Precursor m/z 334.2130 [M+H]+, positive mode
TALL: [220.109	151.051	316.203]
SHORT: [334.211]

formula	C18H27N3O3
neutral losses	H2O (water) to 316.203
smiles	Cn1cc(C(N)=O)cc1C(=O)N1CCCC1C1CCCCC1(C)O
instrument	Bruker timsTOF Pro 2
collision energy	20 eV
ccs	183.1
